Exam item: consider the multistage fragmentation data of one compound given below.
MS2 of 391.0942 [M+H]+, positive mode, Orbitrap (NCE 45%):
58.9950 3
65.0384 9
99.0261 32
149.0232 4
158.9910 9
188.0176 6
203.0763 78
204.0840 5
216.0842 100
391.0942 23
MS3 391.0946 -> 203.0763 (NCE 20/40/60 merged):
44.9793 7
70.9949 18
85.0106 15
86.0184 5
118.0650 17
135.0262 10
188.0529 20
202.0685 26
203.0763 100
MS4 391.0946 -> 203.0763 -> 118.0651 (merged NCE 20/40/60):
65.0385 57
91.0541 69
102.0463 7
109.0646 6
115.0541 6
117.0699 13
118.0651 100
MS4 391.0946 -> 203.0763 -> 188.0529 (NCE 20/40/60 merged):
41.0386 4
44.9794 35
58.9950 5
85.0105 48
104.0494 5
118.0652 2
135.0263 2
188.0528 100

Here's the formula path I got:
C19H20FN2O2S2+ -(C7H7FNO2S)-> C12H13NS+ -(CH3)-> C11H10NS+
{"formula": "C19H19FN2O2S2", "smiles": "Fc1ccccc1S(=O)(=O)NCCc1sc(-c2cccc(C)c2)nc1C"}
